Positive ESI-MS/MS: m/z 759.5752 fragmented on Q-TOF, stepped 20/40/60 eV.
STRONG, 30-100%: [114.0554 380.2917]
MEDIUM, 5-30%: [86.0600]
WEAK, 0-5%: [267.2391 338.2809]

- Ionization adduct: [2M+H]+
- Molecular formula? C21H37N3O3
- Key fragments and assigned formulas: 380.2917 C21H38N3O3+, 114.0554 C5H8NO2+, 86.0600 C4H8NO+
- In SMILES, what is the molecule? C(NC(=O)CN(C)C(C)=O)C1CCC(CNC(=O)C2CCC(C)CC2)CC1
